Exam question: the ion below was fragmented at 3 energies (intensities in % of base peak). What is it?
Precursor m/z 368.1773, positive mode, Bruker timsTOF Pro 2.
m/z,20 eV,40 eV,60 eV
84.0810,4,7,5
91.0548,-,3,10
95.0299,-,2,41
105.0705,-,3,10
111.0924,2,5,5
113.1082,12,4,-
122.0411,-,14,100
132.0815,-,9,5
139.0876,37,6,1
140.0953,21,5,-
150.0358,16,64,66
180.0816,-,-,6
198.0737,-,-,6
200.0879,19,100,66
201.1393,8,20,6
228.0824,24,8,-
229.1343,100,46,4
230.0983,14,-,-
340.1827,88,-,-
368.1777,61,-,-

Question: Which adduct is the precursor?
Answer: [M+H]+
Question: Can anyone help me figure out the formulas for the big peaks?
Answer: 340.1827 C20H23FN3O+; 230.0983 C14H13FNO+; 228.0824 C14H11FNO+; 200.0879 C13H11FN+; 150.0358 C8H5FNO+; 140.0953 C7H12N2O+; 122.0411 C7H5FN+; 113.1082 C6H13N2+
Question: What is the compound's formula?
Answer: C21H22FN3O2
Question: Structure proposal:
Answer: O=C(Nc1ccc(F)cc1)C(c1ccccc1)N1CCN(C2CC2)C(=O)C1
